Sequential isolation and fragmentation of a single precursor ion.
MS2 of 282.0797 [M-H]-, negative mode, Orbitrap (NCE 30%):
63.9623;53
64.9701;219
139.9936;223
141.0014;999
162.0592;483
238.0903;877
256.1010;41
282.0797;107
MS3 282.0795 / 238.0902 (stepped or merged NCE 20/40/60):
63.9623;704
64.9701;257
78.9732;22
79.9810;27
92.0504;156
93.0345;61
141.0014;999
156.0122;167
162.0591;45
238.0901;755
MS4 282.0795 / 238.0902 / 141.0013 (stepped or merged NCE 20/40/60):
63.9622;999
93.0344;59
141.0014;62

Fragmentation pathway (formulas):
C13H16NO4S-, minus CO2 gives C12H16NO2S-, minus C6H11N gives C6H5O2S-
1. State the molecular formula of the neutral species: C13H17NO4S
2. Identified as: 4-[(3-methylpiperidin-1-yl)sulfonyl]benzoic acid
3. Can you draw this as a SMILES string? CC1CCCN(S(=O)(=O)c2ccc(C(=O)O)cc2)C1
